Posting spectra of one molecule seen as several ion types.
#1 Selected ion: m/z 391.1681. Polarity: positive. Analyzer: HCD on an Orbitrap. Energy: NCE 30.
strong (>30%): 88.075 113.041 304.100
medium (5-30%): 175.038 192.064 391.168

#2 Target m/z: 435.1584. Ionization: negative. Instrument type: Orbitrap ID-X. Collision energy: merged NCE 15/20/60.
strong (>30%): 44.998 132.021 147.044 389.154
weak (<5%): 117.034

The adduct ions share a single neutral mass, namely 390.1608 from 391.1681 as [M+H]+; 390.1602 from 435.1584 as [M+HCOO]-.
1. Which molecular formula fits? C20H26N2O4S
2. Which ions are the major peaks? from the [M+HCOO]- precursor, 389.154 C20H25N2O4S-, 147.044 C9H7O2-, 132.021 C8H4O2-, 117.034 C8H5O-
3. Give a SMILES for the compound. C1COCCN1C1(CNC(=O)c2cc3cccc(OC)c3o2)CCSCC1
